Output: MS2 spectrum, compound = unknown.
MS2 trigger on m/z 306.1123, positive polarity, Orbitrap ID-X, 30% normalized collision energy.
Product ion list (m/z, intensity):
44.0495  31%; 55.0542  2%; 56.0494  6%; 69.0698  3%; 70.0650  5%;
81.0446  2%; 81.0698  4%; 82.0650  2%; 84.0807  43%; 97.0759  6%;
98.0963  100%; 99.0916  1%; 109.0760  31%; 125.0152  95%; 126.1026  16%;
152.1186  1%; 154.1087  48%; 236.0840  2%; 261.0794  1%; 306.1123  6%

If [M+H]+ is correct, the neutral compound is 306.1123 - 1.0073 = 305.1050 Da.
Formula: C14H16ClN5O, +2.2 ppm, RDBE 9 (one of 24 candidates at 5 ppm).
Product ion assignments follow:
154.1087 C6H12N5+, loss of C8H5ClO
125.0152 C7H6Cl+, loss of C7H11N5O; chlorobenzyl
98.0963 C6H12N+, loss of C8H5ClN4O
84.0807 C5H10N+, loss of C9H7ClN4O; tetrahydropyridinium (piperidine type)
70.0650 C4H8N+, loss of C10H9ClN4O
56.0494 C3H6N+, loss of C11H11ClN4O
44.0495 C2H6N+, loss of C12H11ClN4O
Q: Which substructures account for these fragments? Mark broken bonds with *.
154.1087 *N1CCCC(c2nn[nH]n2)C1
125.0152 *Cc1cccc(Cl)c1
84.0807 *C1CCCN(*)C1
The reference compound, O=C(Cc1cccc(Cl)c1)N1CCCC(c2nn[nH]n2)C1, has the formula C14H16ClN5O.
